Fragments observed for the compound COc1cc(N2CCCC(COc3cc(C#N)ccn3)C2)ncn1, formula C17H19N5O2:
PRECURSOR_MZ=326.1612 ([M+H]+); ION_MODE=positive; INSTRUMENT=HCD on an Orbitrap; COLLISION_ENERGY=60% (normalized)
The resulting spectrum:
Peak m/z,Intensity,ion
206.129,9,C11H16N3O+
178.098,6,C9H12N3O+
152.082,100,C7H10N3O+
138.066,22,C6H8N3O+
111.055,34,C5H7N2O+
109.040,6,C5H5N2O+
81.070,7,C6H9+
44.050,6,C2H6N+
